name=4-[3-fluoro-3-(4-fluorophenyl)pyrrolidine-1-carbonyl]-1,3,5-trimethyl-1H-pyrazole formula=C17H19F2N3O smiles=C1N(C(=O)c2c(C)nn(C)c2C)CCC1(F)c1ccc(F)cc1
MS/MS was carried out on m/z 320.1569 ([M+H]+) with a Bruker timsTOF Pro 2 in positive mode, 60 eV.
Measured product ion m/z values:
mz,intensity,formula
137.0717,100,C7H9N2O+
146.0535,76,
127.0548,60,
147.0609,44,C10H8F+
115.0548,28,
121.0456,20,
162.0722,19,
122.0464,17,C6H6N2O+
133.0456,16,
101.0391,15,C8H5+
135.0614,14,
145.0458,13,
109.0455,12,
109.0765,8,C6H9N2+
134.0479,8,C7H6N2O+
161.0645,6,
